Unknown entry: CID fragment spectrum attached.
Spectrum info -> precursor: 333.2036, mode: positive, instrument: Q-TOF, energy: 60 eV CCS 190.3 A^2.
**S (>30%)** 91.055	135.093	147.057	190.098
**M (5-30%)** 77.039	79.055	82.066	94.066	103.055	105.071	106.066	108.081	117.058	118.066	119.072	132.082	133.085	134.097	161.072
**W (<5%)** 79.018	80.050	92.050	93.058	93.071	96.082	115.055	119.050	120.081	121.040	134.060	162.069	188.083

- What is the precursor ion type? [M+H]+
- Neutral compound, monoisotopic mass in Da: 332.1961
- Give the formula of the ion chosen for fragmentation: C16H25N6O2+
- Determine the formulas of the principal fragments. 190.098 C10H12N3O+, 161.072 C9H9N2O+, 147.057 C8H7N2O+, 135.093 C8H11N2+, 118.066 C8H8N+, 106.066 C7H8N+, 79.055 C6H7+, 77.039 C6H5+
- Assignment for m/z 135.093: C8H11N2+
- Identify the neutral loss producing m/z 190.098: C6H13N3O
- What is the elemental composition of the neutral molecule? C16H24N6O2
- double_bond_equivalents: 8
- Which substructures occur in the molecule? amide, tertiary amine, piperidine, pyrazole
- Compound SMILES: CCCCc1nc(CN2CCCC(c3cc(C(N)=O)[nH]n3)C2)no1
